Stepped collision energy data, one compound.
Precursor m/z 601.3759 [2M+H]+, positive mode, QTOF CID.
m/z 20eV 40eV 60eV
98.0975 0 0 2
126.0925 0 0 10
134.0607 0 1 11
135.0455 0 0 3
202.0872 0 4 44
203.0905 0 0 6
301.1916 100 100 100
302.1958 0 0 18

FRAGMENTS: 301.1916 C18H25N2O2+, 202.0872 C12H12NO2+, 134.0607 C8H8NO+
FORMULA: C18H24N2O2
SMILES: Cc1cc(C(=O)N2CCCC(C)C2)ccc1NC(=O)C1CC1
